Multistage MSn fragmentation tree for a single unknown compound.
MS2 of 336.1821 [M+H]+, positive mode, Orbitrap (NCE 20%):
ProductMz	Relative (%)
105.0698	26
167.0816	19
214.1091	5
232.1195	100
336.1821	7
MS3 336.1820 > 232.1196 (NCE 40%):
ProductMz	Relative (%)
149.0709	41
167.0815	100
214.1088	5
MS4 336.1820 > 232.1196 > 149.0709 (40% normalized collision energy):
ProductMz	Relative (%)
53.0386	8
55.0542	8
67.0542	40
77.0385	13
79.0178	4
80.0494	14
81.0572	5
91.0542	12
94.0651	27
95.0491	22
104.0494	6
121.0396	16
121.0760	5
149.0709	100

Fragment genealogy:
C19H22N5O+ -(C8H8)-> C11H14N5O+ -(C3H5N3)-> C8H9N2O+
Candidate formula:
C19H21N5O
Connectivity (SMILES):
CC(c1ccccc1)n1ccc(NC(=O)c2n[nH]c3c2CCCC3)n1
